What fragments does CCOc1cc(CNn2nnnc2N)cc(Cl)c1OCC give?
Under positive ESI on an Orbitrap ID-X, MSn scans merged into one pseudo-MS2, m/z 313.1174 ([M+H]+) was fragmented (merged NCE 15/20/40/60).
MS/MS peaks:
53.0021   34
65.0385   17
75.0228   11
110.9995   3
121.0283   6
157.0050   100
170.0003   4
171.0082   5
185.0363   71
199.0395   2
213.0676   55
226.0630   4
227.0707   2
228.0786   3
268.0847   3
